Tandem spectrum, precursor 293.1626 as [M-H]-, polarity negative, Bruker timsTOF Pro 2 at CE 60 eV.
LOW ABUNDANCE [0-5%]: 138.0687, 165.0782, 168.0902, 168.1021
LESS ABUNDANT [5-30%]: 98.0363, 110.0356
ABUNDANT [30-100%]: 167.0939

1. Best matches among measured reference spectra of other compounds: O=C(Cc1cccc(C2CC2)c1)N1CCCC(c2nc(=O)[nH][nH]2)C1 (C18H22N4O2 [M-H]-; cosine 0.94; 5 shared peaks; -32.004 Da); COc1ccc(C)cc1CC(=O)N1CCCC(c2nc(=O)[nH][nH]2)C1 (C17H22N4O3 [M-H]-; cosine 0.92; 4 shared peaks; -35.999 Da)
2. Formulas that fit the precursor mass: C14H22N4O3 (+2.3 ppm), C14H22F4N2 (-6.9 ppm), C9H20F2N8O (-10.0 ppm); 14 CHNOPSFCl formulas within 10 ppm
3. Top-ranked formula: C14H22N4O3
4. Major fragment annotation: 167.0939 C7H11N4O-, 138.0687 C6H8N3O-, 110.0356 C4H4N3O-, 98.0363 C3H4N3O-
5. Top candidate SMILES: O=C(COC1CCCC1)N1CCCC(c2nc(=O)[nH][nH]2)C1
